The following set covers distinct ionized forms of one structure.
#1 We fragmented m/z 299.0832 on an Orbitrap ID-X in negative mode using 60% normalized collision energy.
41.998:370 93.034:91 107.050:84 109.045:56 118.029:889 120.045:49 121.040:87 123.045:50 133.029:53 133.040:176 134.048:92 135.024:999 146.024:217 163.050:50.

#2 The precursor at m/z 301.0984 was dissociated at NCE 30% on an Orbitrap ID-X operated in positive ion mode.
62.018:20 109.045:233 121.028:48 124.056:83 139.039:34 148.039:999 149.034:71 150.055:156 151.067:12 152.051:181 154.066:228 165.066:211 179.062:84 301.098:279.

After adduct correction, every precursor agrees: 300.0905 from 299.0832 as [M-H]-; 300.0911 from 301.0984 as [M+H]+.
FORMULA: C16H13FN2O3
FRAGMENTS: from the [M-H]- precursor, 146.024 C8H4NO2-, 134.048 C7H6N2O-, 133.040 C7H5N2O-, 118.029 C7H4NO-, 41.998 CNO-
SMILES: O=C(Cc1ccc(F)cc1)NN=Cc1ccc2c(c1)OCO2
